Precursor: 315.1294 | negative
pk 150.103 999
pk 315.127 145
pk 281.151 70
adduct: [M-H]-
formula: C16H20N4OS
smiles: Cn1nc2c(c1NC(=O)CSCc1cccnc1)CCCC2
instrument: Bruker timsTOF Pro 2
collision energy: 20 eV
ccs: 185.2
